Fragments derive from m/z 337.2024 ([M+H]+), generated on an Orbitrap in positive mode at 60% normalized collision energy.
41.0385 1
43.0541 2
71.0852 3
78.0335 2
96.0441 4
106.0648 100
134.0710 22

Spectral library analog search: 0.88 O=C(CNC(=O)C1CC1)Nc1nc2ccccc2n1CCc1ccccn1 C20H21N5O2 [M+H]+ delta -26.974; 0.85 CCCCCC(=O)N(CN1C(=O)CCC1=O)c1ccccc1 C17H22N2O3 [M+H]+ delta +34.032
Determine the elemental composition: C20H24N4O
Determine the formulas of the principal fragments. 134.0710 C7H8N3+, 106.0648 C7H8N+, 96.0441 C5H6NO+
Predicted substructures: amide; benzene ring; pyridine; imidazole
What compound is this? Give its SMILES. CCC(CC)C(=O)Nc1nc2ccccc2n1CCc1ccccn1
